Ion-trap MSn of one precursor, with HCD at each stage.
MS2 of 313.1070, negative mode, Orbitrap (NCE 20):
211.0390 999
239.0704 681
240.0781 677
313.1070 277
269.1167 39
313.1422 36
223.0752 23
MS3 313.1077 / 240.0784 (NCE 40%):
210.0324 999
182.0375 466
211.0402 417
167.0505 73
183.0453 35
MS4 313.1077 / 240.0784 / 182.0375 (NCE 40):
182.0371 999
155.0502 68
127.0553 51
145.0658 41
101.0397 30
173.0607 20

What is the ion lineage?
C18H17O5-, minus C3H5O2 gives C15H12O3-, minus C3H6O gives C12H6O2-
1. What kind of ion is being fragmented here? [M-H]-
2. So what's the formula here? C18H18O5
3. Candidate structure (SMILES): c1(C(=O)O)ccccc1C(=O)c1ccc(OCC)c(OCC)c1
